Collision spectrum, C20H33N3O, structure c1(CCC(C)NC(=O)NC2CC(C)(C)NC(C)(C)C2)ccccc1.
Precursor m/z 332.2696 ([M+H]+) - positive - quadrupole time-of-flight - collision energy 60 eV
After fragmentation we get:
84.081 [0.73] "C5H10N+"
91.055 [0.31] "C7H7+"
102.047 [0.39]
137.016 [0.43]
164.027 [1.00]
CCS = 182.3
